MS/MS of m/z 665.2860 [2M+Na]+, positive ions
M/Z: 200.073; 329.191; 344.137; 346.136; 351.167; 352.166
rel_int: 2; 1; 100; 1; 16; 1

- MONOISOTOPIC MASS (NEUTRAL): 321.1477
- Which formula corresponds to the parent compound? C19H19N3O2
- Instrument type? Bruker timsTOF Pro 2
- Which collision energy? 40 eV
- CCS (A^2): 261.6
